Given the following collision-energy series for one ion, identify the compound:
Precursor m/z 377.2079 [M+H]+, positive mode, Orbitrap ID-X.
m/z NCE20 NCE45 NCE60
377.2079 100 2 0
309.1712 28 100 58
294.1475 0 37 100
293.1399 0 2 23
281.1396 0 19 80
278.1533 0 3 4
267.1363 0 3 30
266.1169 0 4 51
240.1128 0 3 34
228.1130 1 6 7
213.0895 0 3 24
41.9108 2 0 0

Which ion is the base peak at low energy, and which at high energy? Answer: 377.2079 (C21H25N6O+) and 294.1475 (C17H18N4O+), respectively.
Fragments	309.1712 C18H21N4O+; 294.1475 C17H18N4O+; 293.1399 C17H17N4O+; 281.1396 C16H17N4O+; 267.1363 C14H15N6+; 266.1169 C15H14N4O+; 240.1128 C14H14N3O+
Formula	C21H24N6O
Smiles	COc1ccccc1-c1c(C)nn2c(NCCCn3ccnc3)cc(C)nc12
